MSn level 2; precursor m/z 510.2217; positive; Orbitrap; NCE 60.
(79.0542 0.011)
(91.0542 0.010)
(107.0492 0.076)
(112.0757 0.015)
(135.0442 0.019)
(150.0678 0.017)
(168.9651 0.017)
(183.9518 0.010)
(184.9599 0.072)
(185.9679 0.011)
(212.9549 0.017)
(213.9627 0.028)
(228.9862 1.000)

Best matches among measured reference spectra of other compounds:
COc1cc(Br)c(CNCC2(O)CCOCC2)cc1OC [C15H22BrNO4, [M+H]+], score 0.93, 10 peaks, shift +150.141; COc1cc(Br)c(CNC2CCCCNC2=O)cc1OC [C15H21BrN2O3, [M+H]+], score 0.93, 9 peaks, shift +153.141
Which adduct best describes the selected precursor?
[M]+
Chemical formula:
C26H41BrNO4+
What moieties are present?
methoxy; quaternary ammonium; benzene ring; morpholine; aryl bromide
Proposed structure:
COc1cc(Br)c(C[N+]2(CCOCCC3CCC4CC3C4(C)C)CCOCC2)cc1OC
Assigned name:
Pinaverium
